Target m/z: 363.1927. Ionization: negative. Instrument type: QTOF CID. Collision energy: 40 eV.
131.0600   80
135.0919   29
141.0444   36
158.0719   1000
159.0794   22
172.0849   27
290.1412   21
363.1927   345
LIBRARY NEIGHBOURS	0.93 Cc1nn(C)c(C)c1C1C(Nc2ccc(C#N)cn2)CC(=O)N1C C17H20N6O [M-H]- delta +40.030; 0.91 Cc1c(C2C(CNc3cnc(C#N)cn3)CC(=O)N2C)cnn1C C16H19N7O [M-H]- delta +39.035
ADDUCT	[M-H]-
NEUTRAL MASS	364.2012
FORMULA	C20H24N6O
GROUPS	lactam, benzene ring, pyrazole, pyrimidine
SMILES	Cc1cccc2c(NCC3CC(=O)N(C)C3c3cnn(C)c3C)ncnc12
